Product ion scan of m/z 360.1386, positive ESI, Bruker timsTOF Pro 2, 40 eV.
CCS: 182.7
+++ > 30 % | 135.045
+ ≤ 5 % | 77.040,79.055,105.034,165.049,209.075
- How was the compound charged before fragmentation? [M+H]+
- What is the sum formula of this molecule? C18H21N3O3S
- What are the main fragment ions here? 135.045 C8H7O2+, 77.040 C6H5+
- How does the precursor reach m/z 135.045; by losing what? C10H15N3OS
- Telltale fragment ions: 77.040 = phenyl
- Functional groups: amide; tertiary amine; benzene ring; pyrrolidine; thiazole
- Canonical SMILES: CC(=O)NC1(c2nc(C)cs2)CCN(Cc2cccc3c2OCO3)C1
